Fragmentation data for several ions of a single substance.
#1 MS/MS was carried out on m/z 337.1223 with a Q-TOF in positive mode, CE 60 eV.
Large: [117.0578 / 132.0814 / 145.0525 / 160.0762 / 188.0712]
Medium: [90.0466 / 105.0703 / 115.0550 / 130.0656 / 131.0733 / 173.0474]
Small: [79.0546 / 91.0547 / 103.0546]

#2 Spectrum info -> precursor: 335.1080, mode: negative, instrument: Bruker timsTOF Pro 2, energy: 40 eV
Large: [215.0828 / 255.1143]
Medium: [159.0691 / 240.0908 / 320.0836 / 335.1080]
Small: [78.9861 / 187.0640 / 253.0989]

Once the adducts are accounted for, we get 336.1150 from 337.1223 as [M+H]+; 336.1153 from 335.1080 as [M-H]-.
Q: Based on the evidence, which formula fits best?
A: C16H20N2O4S
Q: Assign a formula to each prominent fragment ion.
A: from the [M+H]+ precursor, 188.0712 C11H10NO2+, 160.0762 C10H10NO+, 145.0525 C9H7NO+, 132.0814 C9H10N+, 117.0578 C8H7N+
Q: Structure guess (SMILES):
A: CC1(C)C(=O)Nc2ccc(C(=O)N3CCC(S(C)(=O)=O)C3)cc21
Q: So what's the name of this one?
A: 5-(3-methanesulfonylpyrrolidine-1-carbonyl)-3,3-dimethyl-2,3-dihydro-1H-indol-2-one
